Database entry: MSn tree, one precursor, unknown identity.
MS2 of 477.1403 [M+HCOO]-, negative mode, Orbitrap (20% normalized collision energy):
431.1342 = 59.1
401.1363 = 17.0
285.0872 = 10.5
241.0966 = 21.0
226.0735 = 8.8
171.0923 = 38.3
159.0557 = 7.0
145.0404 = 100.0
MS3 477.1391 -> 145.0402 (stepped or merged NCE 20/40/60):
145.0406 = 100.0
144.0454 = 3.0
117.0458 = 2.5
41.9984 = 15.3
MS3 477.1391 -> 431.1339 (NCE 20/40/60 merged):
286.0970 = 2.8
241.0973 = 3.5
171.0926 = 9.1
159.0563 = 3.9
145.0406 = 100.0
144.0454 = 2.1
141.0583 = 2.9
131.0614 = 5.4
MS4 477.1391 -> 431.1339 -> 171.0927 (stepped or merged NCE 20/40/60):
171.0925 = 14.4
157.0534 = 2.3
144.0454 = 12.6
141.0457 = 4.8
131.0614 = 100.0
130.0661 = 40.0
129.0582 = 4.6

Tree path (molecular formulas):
C24H21N4O7- -(C16H16N2O6)-> C8H5N2O-
C24H21N4O7- -(CH2O2)-> C23H19N4O5- -(C12H8N2O5)-> C11H11N2-
FORMULA	C23H20N4O5
CLASS	Carboxylic acids and derivatives / Amino acids, peptides, and analogues
NP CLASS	Alkaloids > Anthranilic acid alkaloids > Quinazoline alkaloids
NAME	Tryptoquivaline G
SMILES	C12N(C(=O)C(C)(C)N1O)c1ccccc1C21CC(n2cnc3ccccc3c2=O)C(=O)O1
REPORTED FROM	Aspergillus fumigatus
